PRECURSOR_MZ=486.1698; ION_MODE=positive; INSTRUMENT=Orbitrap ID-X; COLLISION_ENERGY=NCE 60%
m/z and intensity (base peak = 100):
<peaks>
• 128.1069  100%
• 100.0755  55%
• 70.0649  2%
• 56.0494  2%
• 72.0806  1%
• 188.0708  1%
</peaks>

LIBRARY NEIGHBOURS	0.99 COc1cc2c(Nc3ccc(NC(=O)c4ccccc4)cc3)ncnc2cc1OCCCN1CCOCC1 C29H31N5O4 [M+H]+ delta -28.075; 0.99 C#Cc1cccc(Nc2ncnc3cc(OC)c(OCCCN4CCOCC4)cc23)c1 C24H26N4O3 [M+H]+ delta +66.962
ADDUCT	[M+H]+
FORMULA	C24H25ClFN5O3
FRAGMENTS	128.1069 C7H14NO+; 100.0755 C5H10NO+
DIAGNOSTIC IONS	100.0755 = methylene-morpholinium
CLASS	Organoheterocyclic compounds > Diazanaphthalenes > Benzodiazines
GROUPS	amide, tertiary amine, aniline nitrogen, benzene ring, morpholine, pyrimidine, aryl fluoride
SMILES	C(=O)(C=C)Nc1cc2c(Nc3ccc(F)c(Cl)c3)ncnc2cc1OCCCN1CCOCC1
NAME	Canertinib
